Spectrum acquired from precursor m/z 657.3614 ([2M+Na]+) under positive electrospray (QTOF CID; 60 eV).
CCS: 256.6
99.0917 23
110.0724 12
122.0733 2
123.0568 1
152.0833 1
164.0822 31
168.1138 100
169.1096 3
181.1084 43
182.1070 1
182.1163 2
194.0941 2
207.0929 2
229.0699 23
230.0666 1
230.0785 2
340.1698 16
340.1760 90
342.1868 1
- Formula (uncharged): C16H23N5O2
- Fragment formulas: 229.0699 C9H10N4NaO2+; 181.1084 C8H13N4O+; 168.1138 C8H14N3O+; 164.0822 C8H10N3O+; 99.0917 C5H11N2+
- Structure, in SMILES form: Cn1cc(N2CCC(NC(=O)NCC3CC=CCC3)C2=O)cn1
